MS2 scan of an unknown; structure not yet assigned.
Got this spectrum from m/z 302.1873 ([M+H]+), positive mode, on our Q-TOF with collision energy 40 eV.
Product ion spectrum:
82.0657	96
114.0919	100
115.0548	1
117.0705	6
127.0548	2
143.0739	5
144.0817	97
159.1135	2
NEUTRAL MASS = 301.1790
PRECURSOR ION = C17H24N3O2+
FRAGMENTS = 144.0817 C10H10N+; 143.0739 C10H9N+; 114.0919 C6H12NO+; 82.0657 C5H8N+
FORMULA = C17H23N3O2
RDBE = 8
GROUPS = amide, methoxy, tertiary amine, benzene ring, indole, pyrrolidine
SMILES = COC1CC(C(=O)NCCc2cc3ccccc3[nH]2)N(C)C1
